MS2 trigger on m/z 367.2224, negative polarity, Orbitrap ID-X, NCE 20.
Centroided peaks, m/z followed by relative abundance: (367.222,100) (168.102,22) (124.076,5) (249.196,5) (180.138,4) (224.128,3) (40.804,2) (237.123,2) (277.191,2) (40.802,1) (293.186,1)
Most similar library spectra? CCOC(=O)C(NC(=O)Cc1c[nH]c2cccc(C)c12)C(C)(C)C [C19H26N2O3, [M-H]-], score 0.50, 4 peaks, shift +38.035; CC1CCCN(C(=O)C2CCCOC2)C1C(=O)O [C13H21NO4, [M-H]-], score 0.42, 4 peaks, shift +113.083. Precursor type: [M-H]-. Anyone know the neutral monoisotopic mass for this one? 368.2311. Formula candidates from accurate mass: C13H33N6O4P (-1.1 ppm), C19H32N2O5 (-3.9 ppm), C15H28F4N6 (-4.0 ppm); 18 CHNOPSFCl formulas within 5 ppm. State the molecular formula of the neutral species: C19H32N2O5. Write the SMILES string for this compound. CCCC(NC(C)C(=O)N1C(C(=O)O)CC2CCCCC21)C(=O)OCC. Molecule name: Perindopril.
